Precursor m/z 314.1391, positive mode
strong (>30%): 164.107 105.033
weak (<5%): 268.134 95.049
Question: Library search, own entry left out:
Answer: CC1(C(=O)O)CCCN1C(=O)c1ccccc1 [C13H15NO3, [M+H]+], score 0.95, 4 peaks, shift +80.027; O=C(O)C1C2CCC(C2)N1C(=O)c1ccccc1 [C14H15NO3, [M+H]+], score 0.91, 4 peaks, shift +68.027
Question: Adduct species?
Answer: [M+H]+
Question: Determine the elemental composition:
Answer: C18H19NO4
Question: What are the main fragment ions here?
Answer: 164.107 C10H14NO+, 105.033 C7H5O+
Question: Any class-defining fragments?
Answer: 105.033 = benzoyl
Question: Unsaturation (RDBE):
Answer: 10
Question: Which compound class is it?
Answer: Amino acids, peptides, and analogues
Question: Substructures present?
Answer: carboxylic acid; amide; methoxy; benzene ring
Question: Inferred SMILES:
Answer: COc1ccccc1CC(C(=O)O)N(C)C(=O)c1ccccc1
Question: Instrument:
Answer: Orbitrap ID-X
Question: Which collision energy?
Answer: NCE 30
